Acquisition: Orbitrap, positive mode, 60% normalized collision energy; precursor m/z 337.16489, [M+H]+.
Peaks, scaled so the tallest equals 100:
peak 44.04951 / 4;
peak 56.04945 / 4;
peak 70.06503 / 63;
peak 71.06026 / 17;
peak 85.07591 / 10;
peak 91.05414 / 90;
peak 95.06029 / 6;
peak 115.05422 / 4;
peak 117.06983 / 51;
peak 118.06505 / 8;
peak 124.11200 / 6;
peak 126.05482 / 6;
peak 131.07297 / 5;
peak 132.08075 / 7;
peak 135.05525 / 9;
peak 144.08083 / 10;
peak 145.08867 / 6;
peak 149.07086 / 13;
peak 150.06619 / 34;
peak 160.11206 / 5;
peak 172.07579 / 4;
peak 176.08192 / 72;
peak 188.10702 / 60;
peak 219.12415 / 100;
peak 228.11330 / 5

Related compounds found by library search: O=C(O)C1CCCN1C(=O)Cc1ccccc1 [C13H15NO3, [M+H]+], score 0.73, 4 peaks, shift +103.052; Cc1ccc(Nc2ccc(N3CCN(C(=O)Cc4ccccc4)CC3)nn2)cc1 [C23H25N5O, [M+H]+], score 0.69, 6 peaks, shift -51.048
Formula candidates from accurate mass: C12H25FN6S2 (+3.0 ppm), C19H20N4O2 (-3.0 ppm), C10H22FN8O2P (-3.3 ppm), C11H22ClFN8O (-3.9 ppm), C17H19F3N4 (+4.3 ppm); 22 CHNOPSFCl formulas within 5 ppm
Molecular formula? C19H20N4O2
Peak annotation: 219.12415 C11H15N4O+; 188.10702 C12H14NO+; 176.08192 C9H10N3O+; 91.05414 C7H7+; 70.06503 C4H8N+
Which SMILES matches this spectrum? Cc1ccc2oc(N3CCN(C(=O)Cc4ccccc4)CC3)nc2n1
